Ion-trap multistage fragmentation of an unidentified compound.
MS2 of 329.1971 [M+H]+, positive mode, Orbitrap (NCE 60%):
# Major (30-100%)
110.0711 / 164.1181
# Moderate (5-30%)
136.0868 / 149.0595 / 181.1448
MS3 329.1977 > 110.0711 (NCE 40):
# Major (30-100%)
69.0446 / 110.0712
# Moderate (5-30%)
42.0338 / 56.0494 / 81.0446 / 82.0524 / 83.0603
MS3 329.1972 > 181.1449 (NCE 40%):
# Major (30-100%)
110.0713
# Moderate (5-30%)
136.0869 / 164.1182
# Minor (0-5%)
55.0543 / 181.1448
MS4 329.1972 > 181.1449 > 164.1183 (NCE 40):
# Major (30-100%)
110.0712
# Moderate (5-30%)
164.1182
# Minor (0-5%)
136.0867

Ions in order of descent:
C18H25N4O2+ -(C13H17NO2)-> C5H8N3+
C18H25N4O2+ -(C9H8O2)-> C9H17N4+ -(H3N)-> C9H14N3+
formula: C18H24N4O2
smiles: CCc1ccc(O)c(C(=O)NC2CCN(c3nccn3C)CC2)c1
